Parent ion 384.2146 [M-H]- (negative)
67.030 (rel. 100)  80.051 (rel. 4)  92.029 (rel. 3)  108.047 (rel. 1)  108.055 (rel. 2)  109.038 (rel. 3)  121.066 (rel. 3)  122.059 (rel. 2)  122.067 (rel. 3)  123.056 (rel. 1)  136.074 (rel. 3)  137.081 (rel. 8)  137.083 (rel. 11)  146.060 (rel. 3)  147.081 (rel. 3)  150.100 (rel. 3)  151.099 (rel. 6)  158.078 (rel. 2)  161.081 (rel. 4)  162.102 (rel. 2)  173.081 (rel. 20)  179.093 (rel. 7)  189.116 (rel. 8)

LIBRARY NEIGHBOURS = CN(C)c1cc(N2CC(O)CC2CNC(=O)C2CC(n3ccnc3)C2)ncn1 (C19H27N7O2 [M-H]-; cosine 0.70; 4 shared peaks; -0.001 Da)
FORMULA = C19H27N7O2
FRAGMENTS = 179.093 C8H11N4O-, 151.099 C7H11N4-, 80.051 C5H6N-, 67.030 C3H3N2-
SMILES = CN(C)c1cc(N2CC(O)CC2CNC(=O)C2CC(n3cccn3)C2)ncn1
INSTRUMENT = Bruker timsTOF Pro 2
COLLISION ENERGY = 60 eV
CCS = 199.4
